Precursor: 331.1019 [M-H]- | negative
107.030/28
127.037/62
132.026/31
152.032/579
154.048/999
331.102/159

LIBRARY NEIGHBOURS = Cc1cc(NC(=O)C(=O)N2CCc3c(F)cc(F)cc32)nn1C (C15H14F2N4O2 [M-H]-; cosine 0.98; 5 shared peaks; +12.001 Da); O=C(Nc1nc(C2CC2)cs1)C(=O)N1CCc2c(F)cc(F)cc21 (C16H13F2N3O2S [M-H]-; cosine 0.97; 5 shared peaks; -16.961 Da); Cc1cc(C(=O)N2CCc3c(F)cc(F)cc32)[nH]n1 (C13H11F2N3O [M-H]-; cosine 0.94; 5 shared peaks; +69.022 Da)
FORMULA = C16H14F2N4O2
GROUPS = amide; benzene ring; pyrimidine; aryl fluoride
SMILES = CCc1ncc(NC(=O)C(=O)N2CCc3c(F)cc(F)cc32)cn1
INSTRUMENT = Bruker timsTOF Pro 2
COLLISION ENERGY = stepped 20/40/60 eV
CCS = 178.7
